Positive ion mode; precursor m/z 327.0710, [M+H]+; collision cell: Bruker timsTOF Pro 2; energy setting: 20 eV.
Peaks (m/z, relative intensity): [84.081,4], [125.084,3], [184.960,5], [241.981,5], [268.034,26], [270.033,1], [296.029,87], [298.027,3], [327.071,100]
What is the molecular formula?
C14H19BrN2O2
Can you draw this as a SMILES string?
CNC1CCCN(C(=O)COc2cccc(Br)c2)C1
